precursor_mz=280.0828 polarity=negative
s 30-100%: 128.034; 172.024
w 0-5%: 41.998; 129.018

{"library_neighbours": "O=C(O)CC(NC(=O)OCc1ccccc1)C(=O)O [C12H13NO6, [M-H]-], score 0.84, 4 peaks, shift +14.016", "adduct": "[M-H]-", "neutral_mass": "281.0899", "formula": "C13H15NO6", "precursor_ion": "C13H14NO6-", "class": "Carboxylic acids and derivatives / Amino acids, peptides, and analogues", "smiles": "OC(=O)CCC(NC(=O)OCc1ccccc1)C(=O)O", "name": "N-[(Benzyloxy)carbonyl]glutamic acid", "instrument": "Orbitrap ID-X", "collision_energy": "NCE 15"}
